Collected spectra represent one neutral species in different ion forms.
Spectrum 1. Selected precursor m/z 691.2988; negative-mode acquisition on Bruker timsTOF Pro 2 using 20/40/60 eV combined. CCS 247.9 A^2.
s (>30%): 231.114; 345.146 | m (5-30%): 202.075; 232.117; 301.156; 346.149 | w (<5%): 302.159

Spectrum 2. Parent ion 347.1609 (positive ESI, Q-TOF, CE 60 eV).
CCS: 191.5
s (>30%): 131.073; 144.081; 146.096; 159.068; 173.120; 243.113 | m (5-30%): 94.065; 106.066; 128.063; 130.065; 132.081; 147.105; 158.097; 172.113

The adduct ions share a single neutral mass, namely 346.1530 from 691.2988 as [2M-H]-; 346.1536 from 347.1609 as [M+H]+.
Formula: C18H22N2O5
Fragments: from the [2M-H]- precursor, 345.146 C18H21N2O5-, 301.156 C17H21N2O3-, 231.114 C13H15N2O2-, 202.075 C11H10N2O2-
Smiles: CCC1(c2ccc(NC(=O)C(C)(C)C(=O)O)cc2)CCC(=O)NC1=O
Name: 2-{[4-(3-ethyl-2,6-dioxopiperidin-3-yl)phenyl]carbamoyl}-2,2-dimethylacetic acid
